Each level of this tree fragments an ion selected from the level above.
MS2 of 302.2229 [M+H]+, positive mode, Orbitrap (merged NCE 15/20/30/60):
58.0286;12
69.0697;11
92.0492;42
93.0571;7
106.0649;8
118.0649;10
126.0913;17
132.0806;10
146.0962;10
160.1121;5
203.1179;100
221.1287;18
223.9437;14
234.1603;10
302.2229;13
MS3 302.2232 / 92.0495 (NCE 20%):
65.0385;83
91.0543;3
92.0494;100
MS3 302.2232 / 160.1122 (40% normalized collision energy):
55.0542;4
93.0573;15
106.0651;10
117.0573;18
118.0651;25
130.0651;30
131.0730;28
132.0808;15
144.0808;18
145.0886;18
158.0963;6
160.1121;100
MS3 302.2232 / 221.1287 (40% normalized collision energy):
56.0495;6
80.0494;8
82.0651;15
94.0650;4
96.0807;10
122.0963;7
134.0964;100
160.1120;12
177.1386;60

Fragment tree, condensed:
C18H28N3O+, minus C12H22N2O gives C6H6N+
C18H28N3O+, minus C7H14N2O gives C11H14N+
Formula: C18H27N3O
Smiles: CN(C(=O)N1CCC(Cc2cccnc2)CC1)C1CCCC1
Name: N-cyclopentyl-N-methyl-4-[(pyridin-3-yl)methyl]piperidine-1-carboxamide
